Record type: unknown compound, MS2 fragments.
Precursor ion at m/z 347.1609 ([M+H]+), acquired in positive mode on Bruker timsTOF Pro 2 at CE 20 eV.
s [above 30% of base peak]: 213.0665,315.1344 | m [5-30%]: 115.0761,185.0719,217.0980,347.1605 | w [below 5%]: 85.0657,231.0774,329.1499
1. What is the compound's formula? C18H22N2O5
2. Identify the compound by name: methyl 1-methyl-3-{2-[(oxolan-2-yl)methoxy]acetamido}-1H-indole-2-carboxylate
3. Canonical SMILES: COC(=O)c1c(NC(=O)COCC2CCCO2)c2ccccc2n1C
